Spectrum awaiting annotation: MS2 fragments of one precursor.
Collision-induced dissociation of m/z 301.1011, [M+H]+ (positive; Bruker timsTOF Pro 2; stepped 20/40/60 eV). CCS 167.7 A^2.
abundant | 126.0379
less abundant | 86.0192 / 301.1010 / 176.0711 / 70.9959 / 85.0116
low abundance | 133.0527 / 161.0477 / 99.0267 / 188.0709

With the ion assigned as [M+H]+, the free molecule has mass 301.1011 - 1.0073 = 300.0938.
Formula: C16H16N2O2S, +1.9 ppm, RDBE 10 (one of 48 candidates at 10 ppm).
The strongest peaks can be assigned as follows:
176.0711 C10H10NO2+, loss of C6H7NS
133.0527 C8H7NO+, loss of C8H10NOS
126.0379 C6H8NS+, loss of C10H9NO2
Fragment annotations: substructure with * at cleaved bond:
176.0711 *Oc1ccnc2cc(OC)ccc12
126.0379 *Cc1nc(C)c(C)s1
The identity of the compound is COc1ccc2c(OCc3nc(C)c(C)s3)ccnc2c1, formula C16H16N2O2S.
